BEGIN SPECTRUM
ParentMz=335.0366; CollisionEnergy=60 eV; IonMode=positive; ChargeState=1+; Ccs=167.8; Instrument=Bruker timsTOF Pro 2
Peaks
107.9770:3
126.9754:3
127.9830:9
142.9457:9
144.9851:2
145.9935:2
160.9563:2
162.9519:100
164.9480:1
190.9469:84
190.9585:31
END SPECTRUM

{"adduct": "[M+H]+", "formula": "C13H13Cl2FN2O3", "smiles": "C1N(C(=O)c2cc(F)c(Cl)cc2Cl)CCCC1(O)C(N)=O"}
